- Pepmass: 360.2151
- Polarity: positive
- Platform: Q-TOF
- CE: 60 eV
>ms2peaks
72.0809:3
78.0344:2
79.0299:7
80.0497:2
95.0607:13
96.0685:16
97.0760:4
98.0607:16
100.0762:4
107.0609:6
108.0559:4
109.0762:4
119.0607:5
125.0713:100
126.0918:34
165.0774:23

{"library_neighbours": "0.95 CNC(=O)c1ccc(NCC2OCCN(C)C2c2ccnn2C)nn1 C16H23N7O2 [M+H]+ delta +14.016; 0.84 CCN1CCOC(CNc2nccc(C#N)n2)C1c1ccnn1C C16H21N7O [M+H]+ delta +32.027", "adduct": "[M+H]+", "candidate_formulas": "C17H25N7O2 (+2.4 ppm), C16H30ClN5O2 (-2.7 ppm), C18H34NO2PS (+8.5 ppm), C17H30FN3O2S (+9.9 ppm); 35 CHNOPSFCl formulas within 10 ppm", "formula": "C17H25N7O2", "rdbe": "9", "smiles": "c1cc(C2C(CNc3ccc(C(=O)NC)nn3)OCCN2CC)n(C)n1"}
